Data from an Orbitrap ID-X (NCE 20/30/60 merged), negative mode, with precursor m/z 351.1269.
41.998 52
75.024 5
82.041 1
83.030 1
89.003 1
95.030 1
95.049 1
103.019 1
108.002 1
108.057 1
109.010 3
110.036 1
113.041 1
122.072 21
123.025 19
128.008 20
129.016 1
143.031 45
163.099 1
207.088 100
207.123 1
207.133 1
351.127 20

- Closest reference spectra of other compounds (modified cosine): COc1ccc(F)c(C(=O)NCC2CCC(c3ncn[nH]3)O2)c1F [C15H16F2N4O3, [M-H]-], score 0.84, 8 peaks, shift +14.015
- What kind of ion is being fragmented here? [M-H]-
- Anyone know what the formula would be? C16H18F2N4O3
- Determine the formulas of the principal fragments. 207.088 C9H11N4O2-, 143.031 C7H5F2O-, 41.998 CNO-
- Characteristic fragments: 41.998 = cyanate
- Which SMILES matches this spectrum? COc1ccc(F)c(C(=O)NCC2CCC(c3n[nH]c(C)n3)O2)c1F
